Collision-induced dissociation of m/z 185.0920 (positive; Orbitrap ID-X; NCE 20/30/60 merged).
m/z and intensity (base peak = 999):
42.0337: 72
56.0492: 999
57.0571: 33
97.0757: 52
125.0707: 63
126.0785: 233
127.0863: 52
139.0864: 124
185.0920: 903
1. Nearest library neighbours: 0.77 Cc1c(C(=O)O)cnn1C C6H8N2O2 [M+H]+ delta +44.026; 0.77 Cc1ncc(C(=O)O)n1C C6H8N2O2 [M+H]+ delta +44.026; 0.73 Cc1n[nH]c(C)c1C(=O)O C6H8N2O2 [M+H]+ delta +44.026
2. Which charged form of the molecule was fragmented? [M+H]+
3. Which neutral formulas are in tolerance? C8H12N2O3 (-0.4 ppm), C6H14F2N2S (+0.8 ppm)
4. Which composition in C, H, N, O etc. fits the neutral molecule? C8H12N2O3
5. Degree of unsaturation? 4
6. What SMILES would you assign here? Cc1nn(C)c(C)c1OCC(=O)O
